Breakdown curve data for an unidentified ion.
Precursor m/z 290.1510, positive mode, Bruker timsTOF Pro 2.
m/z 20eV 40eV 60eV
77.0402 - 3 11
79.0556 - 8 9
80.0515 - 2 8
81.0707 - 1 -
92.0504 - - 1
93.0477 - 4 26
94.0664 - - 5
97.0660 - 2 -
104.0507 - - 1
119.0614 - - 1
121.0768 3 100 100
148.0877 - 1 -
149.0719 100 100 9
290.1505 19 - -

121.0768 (C7H9N2+) becomes the base peak at high energy, while 149.0719 (C8H9N2O+) holds that role at low energy.
adduct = [M+H]+
fragments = 149.0719 C8H9N2O+, 121.0768 C7H9N2+, 77.0402 C6H5+
formula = C15H19N3O3
smiles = c1cc(CCC(=O)NC2CC(C(=O)O)C3CC23)nc(C)n1
